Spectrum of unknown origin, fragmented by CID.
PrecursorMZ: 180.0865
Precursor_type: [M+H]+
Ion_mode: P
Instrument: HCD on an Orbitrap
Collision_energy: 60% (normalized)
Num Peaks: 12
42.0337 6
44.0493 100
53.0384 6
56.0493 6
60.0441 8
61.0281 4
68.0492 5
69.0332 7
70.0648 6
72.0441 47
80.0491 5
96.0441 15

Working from [M+H]+: M = 180.0865 - 1.0073 = 179.0792 Da.
One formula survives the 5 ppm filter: C6H13NO5, -0.8 ppm off, RDBE 1.
So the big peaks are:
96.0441 C5H6NO+, loss of CH8O4
72.0441 C3H6NO+, loss of C3H8O4
70.0648 C4H8N+, loss of C2H6O5
69.0332 C4H5O+, loss of C2H9NO4
60.0441 C2H6NO+, loss of C4H8O4
44.0493 C2H6N+, loss of C4H8O5
42.0337 C2H4N+, loss of C4H10O5
Biosynthetic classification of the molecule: Carbohydrates > Aminosugars and aminoglycosides > Aminosugars
In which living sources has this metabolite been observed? Escherichia coli
Pretty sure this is D-Galactosamine, C6H13NO5, SMILES NC1C(O)OC(CO)C(O)C1O.
